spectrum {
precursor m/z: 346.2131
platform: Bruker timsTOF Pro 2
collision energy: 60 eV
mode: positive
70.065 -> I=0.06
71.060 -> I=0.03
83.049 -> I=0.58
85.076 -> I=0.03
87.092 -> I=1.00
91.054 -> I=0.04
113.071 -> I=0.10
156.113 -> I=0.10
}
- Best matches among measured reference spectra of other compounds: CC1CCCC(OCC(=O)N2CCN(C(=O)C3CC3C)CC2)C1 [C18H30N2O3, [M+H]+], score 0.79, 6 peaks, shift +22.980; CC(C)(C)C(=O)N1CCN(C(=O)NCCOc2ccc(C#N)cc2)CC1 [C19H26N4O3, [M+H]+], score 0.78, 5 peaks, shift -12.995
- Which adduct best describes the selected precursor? [M+H]+
- Possible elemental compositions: C19H27N3O3 (+1.7 ppm), C14H27F4N3O2 (+5.5 ppm), C15H23N9O (+9.5 ppm); 27 CHNOPSFCl formulas within 10 ppm
- Which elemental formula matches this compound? C19H27N3O3
- Proposed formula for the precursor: C19H28N3O3+
- Sum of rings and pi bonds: 8
- Structure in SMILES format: c1cc(C)ccc1OCCNC(=O)N1CCN(C(=O)C2CC2C)CC1
